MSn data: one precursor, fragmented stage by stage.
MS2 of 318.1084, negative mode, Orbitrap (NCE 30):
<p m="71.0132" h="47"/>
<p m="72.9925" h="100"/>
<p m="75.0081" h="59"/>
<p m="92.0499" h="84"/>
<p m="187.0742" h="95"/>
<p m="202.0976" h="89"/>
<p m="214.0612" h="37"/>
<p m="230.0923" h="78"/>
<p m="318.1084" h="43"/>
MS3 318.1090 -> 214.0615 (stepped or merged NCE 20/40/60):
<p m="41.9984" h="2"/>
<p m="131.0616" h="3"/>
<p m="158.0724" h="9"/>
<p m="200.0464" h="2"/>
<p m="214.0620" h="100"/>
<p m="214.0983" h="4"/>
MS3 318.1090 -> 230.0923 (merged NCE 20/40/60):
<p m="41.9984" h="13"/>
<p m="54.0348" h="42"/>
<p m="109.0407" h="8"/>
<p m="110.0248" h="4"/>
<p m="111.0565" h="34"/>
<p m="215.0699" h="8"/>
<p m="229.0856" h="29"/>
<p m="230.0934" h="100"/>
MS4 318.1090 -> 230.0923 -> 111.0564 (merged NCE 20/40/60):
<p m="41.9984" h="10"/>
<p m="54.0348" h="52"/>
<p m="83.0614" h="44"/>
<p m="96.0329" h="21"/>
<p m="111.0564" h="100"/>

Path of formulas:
C15H16N3O5- -(C4H8O3)-> C11H8N3O2-
C15H16N3O5- -(C3H4O3)-> C12H12N3O2- -(C7H5NO)-> C5H7N2O-
{"adduct": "[M-H]-", "formula": "C15H17N3O5", "smiles": "Cc1c(NC(=O)COCC(=O)O)c(=O)n(-c2ccccc2)n1C"}
